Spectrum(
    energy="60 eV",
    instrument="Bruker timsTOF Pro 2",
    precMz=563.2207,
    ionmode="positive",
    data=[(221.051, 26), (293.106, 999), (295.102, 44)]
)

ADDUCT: [2M+Na]+
NEUTRAL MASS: 270.1150
FORMULA: C11H18N4O2S
